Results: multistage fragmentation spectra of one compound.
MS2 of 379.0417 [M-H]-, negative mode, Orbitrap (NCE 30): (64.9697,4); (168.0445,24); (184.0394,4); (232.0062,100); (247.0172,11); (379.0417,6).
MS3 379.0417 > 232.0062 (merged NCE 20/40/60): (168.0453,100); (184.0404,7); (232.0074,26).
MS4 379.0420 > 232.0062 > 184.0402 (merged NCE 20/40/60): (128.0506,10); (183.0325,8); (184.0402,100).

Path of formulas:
C16H15N2O5S2- -(C5H9NO2S)-> C11H6NO3S- -(OS)-> C11H6NO2-
Question: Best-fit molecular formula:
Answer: C16H16N2O5S2
Question: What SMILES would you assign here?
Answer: O=S(=O)(NC(CCSC)C(=O)O)c1ccc2c3c(cccc13)C(=O)N2
